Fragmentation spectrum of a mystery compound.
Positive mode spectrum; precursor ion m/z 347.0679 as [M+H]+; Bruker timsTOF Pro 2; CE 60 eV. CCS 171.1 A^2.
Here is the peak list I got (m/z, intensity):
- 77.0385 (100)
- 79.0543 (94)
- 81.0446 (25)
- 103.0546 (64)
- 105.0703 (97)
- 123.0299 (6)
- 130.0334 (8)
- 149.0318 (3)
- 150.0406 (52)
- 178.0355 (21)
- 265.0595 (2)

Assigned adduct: [M+H]+. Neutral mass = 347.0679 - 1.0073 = 346.0606 Da.
With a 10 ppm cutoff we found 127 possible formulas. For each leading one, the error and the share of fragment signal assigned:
C14H11ClF4N4 -0.6 ppm, 100%
C12H7F5N6O +1.4 ppm, 100%
C14H13F3N2O3S +2.1 ppm, 100%
Coverage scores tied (C14H13F3N2O3S, C14H11ClF4N4); formula set to C14H13F3N2O3S (+2.1 ppm, RDBE 8).
How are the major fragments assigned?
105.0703 C8H9+, loss of C6H5F3N2O3S
103.0546 C8H7+, loss of C6H7F3N2O3S
81.0446 C4H5N2+, loss of C10H9F3O3S
77.0385 C6H5+, loss of C8H9F3N2O3S; phenyl
Assigned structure Cc1ccc(C)c(S(=O)(=O)Nc2cc(C(F)(F)F)c[nH]c2=O)c1; molecular formula C14H13F3N2O3S.
